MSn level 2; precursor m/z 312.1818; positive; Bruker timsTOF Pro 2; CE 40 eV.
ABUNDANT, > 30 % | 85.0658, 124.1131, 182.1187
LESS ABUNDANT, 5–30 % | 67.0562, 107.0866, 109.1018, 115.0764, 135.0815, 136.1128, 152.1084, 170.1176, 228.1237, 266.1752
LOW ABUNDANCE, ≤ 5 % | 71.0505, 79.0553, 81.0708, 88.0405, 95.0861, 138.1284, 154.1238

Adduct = [M+H]+
Fragments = 182.1187 C10H16NO2+, 124.1131 C8H14N+, 115.0764 C6H11O2+, 107.0866 C8H11+, 85.0658 C5H9O+
Formula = C16H25NO5
Rdbe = 5
Smiles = O=C(O)C1CC2CCCCC2N1C(=O)COCC1CCCO1
